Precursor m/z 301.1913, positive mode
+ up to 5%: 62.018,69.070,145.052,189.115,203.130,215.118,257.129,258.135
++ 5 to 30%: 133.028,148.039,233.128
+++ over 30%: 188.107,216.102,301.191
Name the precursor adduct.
[M+H]+
What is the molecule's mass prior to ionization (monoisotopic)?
300.1838
Formula:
C18H24N2O2
Which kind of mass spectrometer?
Orbitrap ID-X
CE:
NCE 45
